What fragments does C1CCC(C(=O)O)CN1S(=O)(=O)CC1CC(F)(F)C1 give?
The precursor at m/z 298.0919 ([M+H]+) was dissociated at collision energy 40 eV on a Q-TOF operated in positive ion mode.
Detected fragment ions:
(71.050,0.50) "C4H7O+"
(84.081,1.00) "C5H10N+"
(114.056,0.37) "C5H8NO2+"
(124.114,0.33)
(138.127,0.43)
(140.146,0.39)
